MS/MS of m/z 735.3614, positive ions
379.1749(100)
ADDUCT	[2M+Na]+
FORMULA	C19H24N4O3
RDBE	10
INSTRUMENT	Bruker timsTOF Pro 2
COLLISION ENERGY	40 eV
CCS	277.9
